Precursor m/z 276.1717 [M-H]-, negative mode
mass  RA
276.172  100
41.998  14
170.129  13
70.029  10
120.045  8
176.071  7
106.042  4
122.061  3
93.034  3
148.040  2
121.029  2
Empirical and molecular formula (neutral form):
C15H23N3O2
Identify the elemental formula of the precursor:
C15H22N3O2-
Precursor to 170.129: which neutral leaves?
C7H6O
Any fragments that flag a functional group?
41.998 = cyanate
Connectivity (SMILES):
CC(C(=O)NCc1cccc(O)c1)N1CCN(C)CC1
Instrument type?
Orbitrap ID-X
Which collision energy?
NCE 20/45/60 merged
